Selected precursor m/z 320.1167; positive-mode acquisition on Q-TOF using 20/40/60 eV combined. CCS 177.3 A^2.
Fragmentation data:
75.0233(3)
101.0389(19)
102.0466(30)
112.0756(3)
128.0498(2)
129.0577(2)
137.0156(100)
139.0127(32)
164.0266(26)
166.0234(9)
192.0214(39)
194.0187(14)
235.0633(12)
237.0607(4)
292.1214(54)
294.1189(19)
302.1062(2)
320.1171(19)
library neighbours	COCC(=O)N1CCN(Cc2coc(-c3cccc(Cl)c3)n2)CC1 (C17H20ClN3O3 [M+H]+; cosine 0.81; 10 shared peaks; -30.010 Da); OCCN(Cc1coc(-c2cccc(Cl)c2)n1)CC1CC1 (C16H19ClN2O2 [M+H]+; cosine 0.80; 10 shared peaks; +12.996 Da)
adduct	[M+H]+
formula	C16H18ClN3O2
fragments	292.1214 C15H19ClN3O+; 192.0214 C10H7ClNO+; 164.0266 C9H7ClN+
smiles	c1c(Cl)cccc1-c1nc(CN2CCNC(=O)C2(C)C)co1
